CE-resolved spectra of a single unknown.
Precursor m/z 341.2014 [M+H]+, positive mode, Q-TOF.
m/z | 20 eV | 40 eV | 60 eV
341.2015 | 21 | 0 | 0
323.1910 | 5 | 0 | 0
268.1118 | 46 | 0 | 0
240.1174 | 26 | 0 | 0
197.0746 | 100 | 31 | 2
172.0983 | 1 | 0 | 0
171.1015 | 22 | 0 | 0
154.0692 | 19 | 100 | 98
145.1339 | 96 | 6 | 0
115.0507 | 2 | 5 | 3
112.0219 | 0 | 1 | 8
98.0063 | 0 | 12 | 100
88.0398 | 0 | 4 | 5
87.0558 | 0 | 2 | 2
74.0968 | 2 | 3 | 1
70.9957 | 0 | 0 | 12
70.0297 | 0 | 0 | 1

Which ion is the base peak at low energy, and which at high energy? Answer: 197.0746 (C9H13N2OS+) and 98.0063 (C4H4NS+), respectively.
fragments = 268.1118 C12H18N3O2S+, 240.1174 C11H18N3OS+, 197.0746 C9H13N2OS+, 171.1015 C7H13N3O2+, 154.0692 C8H12NS+, 145.1339 C7H17N2O+, 98.0063 C4H4NS+
formula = C16H28N4O2S
smiles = CCC(C)NC(=O)C(C)NC(=O)NCc1csc(C(C)(C)C)n1
name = N-(butan-2-yl)-2-({[(2-tert-butyl-1,3-thiazol-4-yl)methyl]carbamoyl}amino)propanamide
